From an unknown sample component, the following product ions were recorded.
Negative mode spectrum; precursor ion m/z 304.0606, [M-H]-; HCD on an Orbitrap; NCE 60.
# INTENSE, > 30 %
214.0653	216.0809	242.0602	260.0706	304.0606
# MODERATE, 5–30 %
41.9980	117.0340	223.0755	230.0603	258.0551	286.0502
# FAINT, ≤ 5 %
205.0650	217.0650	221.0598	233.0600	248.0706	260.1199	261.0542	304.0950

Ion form [M-H]-; neutral M computed as 304.0606 + 1.0073 = 305.0679.
Formula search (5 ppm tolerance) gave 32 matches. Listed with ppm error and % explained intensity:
C10H15N3O6S -0.9 ppm, 89%
C8H9F2N7O4 -1.7 ppm, 92%
C18H11NO4 -3.1 ppm, 92%
C9H13FN5O4P -3.4 ppm, 92%
Result: C18H11NO4 (-3.1 ppm, RDBE 14). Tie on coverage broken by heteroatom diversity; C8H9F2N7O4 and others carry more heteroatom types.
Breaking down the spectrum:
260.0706 C17H10NO2-, loss of CO2
242.0602 C17H8NO-, loss of CH2O3
216.0809 C16H10N-, loss of C2O4
214.0653 C16H8N-, loss of C2H2O4
41.9980 CNO-, loss of C17H10O3; cyanate
Record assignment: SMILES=O=C1NC(=O)c2c(O)c(-c3ccccc3)c(O)c3cccc1c23; formula=C18H11NO4
